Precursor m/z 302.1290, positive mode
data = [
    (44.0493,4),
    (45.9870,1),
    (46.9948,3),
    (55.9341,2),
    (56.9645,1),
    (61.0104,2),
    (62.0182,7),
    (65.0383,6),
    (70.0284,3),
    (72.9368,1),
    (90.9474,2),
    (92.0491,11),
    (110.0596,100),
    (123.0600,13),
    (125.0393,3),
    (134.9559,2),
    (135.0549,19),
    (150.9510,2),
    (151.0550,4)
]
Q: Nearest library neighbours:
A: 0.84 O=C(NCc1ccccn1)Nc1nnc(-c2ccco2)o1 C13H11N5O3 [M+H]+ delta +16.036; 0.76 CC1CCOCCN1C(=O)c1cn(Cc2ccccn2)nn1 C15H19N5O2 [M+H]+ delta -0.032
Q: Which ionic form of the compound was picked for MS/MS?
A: [M+H]+
Q: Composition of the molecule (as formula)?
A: C16H16FN3O2
Q: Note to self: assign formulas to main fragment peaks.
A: 151.0550 C9H8FO+; 135.0549 C7H7N2O+; 123.0600 C8H8F+; 92.0491 C6H6N+; 65.0383 C5H5+; 44.0493 C2H6N+
Q: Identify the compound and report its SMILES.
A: O=C(NCc1ccccn1)N1CCOc2cccc(F)c2C1
Q: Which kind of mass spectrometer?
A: Orbitrap ID-X
Q: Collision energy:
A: NCE 60%
